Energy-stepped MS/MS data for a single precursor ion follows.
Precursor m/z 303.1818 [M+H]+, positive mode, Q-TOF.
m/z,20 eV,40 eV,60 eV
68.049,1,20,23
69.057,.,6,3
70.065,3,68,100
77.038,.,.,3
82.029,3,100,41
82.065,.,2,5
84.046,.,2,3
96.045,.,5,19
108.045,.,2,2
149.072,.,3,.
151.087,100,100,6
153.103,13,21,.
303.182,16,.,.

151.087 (C8H11N2O+) rules the low-energy spectrum, and 70.065 (C4H8N+) rules the high-energy one.
MS2 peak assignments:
153.103 C8H13N2O+, 151.087 C8H11N2O+, 96.045 C5H6NO+, 82.029 C4H4NO+, 70.065 C4H8N+, 68.049 C4H6N+
Predicted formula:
C16H22N4O2
Enter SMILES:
c1(CN(C)C)cc(OC2CCN(Cc3cocn3)C2)ccn1
